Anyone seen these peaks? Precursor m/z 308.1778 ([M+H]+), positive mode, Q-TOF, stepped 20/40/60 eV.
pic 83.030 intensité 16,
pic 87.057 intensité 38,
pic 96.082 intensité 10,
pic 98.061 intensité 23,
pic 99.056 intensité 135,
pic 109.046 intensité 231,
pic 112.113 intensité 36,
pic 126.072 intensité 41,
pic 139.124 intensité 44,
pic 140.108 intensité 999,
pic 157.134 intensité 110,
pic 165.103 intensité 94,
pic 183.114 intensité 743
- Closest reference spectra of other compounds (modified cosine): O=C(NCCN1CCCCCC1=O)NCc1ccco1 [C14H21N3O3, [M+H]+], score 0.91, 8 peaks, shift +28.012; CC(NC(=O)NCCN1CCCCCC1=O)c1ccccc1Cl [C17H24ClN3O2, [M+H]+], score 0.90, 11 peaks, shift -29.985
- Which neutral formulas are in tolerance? C16H22FN3O2 (+3.0 ppm), C19H21N3O (+6.7 ppm), C11H22F5N3O (+7.2 ppm); 17 CHNOPSFCl formulas within 10 ppm
- Based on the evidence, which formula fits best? C16H22FN3O2
- What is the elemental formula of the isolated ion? C16H23FN3O2+
- MS2 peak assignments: 183.114 C9H15N2O2+, 157.134 C8H17N2O+, 140.108 C8H14NO+, 139.124 C8H15N2+, 126.072 C7H9FN+, 109.046 C7H6F+, 99.056 C4H7N2O+, 87.057 C3H7N2O+
- Which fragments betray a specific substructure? 109.046 = fluorobenzyl
- What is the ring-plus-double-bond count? 7
- List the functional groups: lactam, urea, benzene ring, aryl fluoride
- Top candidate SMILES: O=C(NCCN1CCCCCC1=O)NCc1ccc(F)cc1
